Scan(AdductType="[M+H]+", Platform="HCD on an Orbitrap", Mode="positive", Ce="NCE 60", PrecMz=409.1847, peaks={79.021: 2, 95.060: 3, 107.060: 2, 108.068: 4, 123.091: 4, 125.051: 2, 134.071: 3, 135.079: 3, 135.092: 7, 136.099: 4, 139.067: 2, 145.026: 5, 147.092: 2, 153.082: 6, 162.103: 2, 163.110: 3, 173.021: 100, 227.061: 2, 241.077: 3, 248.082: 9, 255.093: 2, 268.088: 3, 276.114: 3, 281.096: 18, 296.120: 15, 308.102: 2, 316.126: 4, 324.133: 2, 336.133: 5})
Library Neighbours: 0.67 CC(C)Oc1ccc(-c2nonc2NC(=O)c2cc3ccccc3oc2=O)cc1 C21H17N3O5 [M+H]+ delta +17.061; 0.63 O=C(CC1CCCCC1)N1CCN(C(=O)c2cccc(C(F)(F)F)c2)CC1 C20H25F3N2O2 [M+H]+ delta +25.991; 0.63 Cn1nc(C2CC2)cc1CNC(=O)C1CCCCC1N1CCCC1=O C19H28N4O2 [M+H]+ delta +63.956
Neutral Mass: 408.1773
Candidate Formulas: C20H23F3N4O2 (+0.3 ppm), C22H29FO4S (+0.9 ppm), C19H28ClF3N2O2 (-4.2 ppm); 64 CHNOPSFCl formulas within 5 ppm
Formula: C20H23F3N4O2
Precursor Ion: C20H24F3N4O2+
Fragments: 336.133 C17H17F3N3O+; 173.021 C8H4F3O+; 145.026 C7H4F3+; 136.099 C8H12N2+; 135.092 C8H11N2+
Rdbe: 10
Groups: amide, benzene ring, imidazole, trifluoromethyl
Smiles: CCC(=O)NCc1nc2c(n1CC)CN(C(=O)c1ccccc1C(F)(F)F)CC2
